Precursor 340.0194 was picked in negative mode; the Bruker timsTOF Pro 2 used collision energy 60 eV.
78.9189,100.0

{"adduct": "[M-H]-", "formula": "C14H16BrNO4", "smiles": "C1CC(O)C(CNC(=O)c2cc(Br)cc(C(=O)O)c2)C1"}
